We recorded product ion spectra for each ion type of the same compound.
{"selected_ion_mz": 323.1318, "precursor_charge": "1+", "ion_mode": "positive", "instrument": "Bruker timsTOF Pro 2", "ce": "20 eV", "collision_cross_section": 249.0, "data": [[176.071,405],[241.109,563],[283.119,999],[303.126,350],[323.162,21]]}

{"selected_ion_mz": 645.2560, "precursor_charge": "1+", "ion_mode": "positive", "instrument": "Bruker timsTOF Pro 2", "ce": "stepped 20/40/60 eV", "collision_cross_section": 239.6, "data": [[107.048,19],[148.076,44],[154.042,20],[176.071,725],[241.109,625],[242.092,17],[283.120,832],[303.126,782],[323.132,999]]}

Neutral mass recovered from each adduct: 322.1245 from 323.1318 as [M+H]+, 322.1244 from 645.2560 as [2M+H]+.
1. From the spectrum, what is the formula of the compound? C15H16F2N4O2
2. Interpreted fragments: from the [2M+H]+ precursor, 323.132 C15H17F2N4O2+, 303.126 C15H16FN4O2+, 148.076 C9H10NO+
3. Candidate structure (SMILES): CC(=O)Nc1cc(C(=O)Nc2cnn(C)c2C(F)F)ccc1C
4. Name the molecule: N-[5-(difluoromethyl)-1-methyl-1H-pyrazol-4-yl]-3-acetamido-4-methylbenzamide
